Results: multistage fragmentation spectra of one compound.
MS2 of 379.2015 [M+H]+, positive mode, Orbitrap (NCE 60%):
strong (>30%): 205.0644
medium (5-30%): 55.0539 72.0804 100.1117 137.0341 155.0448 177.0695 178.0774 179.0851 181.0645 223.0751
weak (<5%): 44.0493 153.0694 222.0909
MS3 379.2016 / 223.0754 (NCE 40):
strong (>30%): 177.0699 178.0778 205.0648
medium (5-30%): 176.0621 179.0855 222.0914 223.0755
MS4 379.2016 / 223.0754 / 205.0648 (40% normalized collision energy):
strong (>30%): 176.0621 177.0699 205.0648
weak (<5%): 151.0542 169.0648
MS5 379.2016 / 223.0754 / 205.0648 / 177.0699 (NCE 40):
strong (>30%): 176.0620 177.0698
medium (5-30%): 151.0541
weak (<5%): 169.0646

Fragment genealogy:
C23H27N2O3+, minus C8H16N2O gives C15H11O2+, minus H2O gives C15H9O+, minus CO gives C14H9+
Based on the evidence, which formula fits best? C23H26N2O3. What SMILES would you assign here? CC1=C(C(=O)OC2CCCCCC2)C(c2cccc3ccccc23)NC(=O)N1. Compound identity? cycloheptyl 6-methyl-4-(1-naphthyl)-2-oxo-1,2,3,4-tetrahydro-5-pyrimidinecarboxylate.
